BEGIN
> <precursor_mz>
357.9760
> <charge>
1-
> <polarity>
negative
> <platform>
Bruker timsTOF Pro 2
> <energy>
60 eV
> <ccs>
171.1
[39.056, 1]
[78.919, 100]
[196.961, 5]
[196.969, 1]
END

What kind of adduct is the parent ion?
[M-H]-
Neutral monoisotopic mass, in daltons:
358.9827
So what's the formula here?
C13H14BrNO4S
Q: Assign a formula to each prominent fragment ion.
196.961 C8H6BrO-; 78.919 Br-
Structure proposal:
O=S(=O)(NC1C2COCC21)c1cc(Br)cc2c1OCC2
